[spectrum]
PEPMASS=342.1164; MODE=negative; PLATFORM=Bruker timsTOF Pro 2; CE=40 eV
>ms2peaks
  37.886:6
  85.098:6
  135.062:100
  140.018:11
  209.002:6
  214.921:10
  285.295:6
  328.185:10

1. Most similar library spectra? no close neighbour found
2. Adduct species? [M-H]-
3. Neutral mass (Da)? 343.1220
4. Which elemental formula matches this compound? C19H18FNO4
5. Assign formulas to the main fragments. 135.062 C9H8F-
6. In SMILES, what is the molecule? COc1cc(CNC(=O)C2(c3cccc(F)c3)CC2)ccc1C(=O)O
